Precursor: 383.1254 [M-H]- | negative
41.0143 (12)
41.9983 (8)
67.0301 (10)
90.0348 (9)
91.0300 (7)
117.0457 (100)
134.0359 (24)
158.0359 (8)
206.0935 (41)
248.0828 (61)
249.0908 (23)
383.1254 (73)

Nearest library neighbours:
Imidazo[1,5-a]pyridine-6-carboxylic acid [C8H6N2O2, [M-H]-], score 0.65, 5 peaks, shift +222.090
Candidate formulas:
C20H20N2O6 (+1.4 ppm), C21H16N6O2 (-2.1 ppm), C12H24N4O8S (+3.1 ppm), C15H21ClF4N4O (-3.5 ppm), C21H18F6 (+3.7 ppm); 65 CHNOPSFCl formulas within 5 ppm
Formula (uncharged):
C21H16N6O2
Anything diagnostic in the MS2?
41.9983 = cyanate
Elucidated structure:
O=C(Nc1cccc(Cn2nc3ccccn3c2=O)c1)c1ccc2cncn2c1
Instrument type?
Orbitrap ID-X, MSn scans merged into one pseudo-MS2
CE:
merged NCE 20/40/45/60
